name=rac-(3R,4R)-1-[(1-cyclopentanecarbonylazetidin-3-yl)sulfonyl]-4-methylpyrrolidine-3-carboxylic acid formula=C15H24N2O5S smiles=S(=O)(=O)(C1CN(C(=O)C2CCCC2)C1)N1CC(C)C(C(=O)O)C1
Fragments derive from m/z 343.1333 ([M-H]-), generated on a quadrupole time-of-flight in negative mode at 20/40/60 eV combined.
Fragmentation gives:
m/e;norm. int.;annotation
63.964;5;O2S-
64.971;7;HO2S-
112.077;9;C6H10NO-
148.044;15;C5H10NO2S-
152.108;8;C9H14NO-
167.119;8;
203.086;2;C8H15N2O2S-
216.070;4;C9H14NO3S-
235.182;3;
299.144;100;C14H23N2O3S-
343.133;72;C15H23N2O5S-
